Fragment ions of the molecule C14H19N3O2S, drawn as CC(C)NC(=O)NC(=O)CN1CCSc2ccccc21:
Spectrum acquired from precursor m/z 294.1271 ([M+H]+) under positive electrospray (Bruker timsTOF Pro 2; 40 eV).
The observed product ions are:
{"ions": [[101.0349, 5, "C3H5N2O2+"], [109.0111, 3, "C6H5S+"], [130.0656, 4, "C9H8N+"], [136.0219, 73, "C7H6NS+"], [149.0303, 3, "C8H7NS+"], [151.0454, 13, "C8H9NS+"], [164.0533, 100, "C9H10NS+"]]}
